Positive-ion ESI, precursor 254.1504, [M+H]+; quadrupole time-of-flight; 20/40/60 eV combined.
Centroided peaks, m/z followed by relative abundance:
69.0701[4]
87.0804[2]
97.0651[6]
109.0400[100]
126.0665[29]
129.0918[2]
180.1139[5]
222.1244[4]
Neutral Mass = 253.1426
Precursor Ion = C12H20N3O3+
Fragments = 222.1244 C11H16N3O2+; 180.1139 C9H14N3O+; 126.0665 C5H8N3O+; 109.0400 C5H5N2O+; 97.0651 C6H9O+; 69.0701 C5H9+
Neutral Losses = CH4O (methanol) to 222.1244; C3H6O2 (C3H6O2 (methyl acetate or propionic acid)) to 180.1139
Formula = C12H19N3O3
Rdbe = 5
Groups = ester, amide, methoxy, pyrazole
Smiles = CCC(C)(CC(=O)OC)NC(=O)c1cc(C)n[nH]1
Name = methyl 3-methyl-3-[(3-methyl-1H-pyrazol-5-yl)formamido]pentanoate
